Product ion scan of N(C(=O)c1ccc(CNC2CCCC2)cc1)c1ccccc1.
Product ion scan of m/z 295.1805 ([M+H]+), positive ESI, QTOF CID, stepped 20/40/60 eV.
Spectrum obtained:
77.0385:2[C6H5+] 89.0386:24[C7H5+] 90.0465:72[C7H6+] 118.0418:74[C8H6O+] 134.0605:3[C8H8NO+] 155.0853:6[C12H11+] 165.0704:3 167.0749:11[C12H9N+] 180.0810:5[C13H10N+] 181.0876:3[C13H11N+] 182.0969:34[C13H12N+] 210.0916:100[C14H12NO+] 227.1177:8[C14H15N2O+] 295.1810:30[C19H23N2O+]
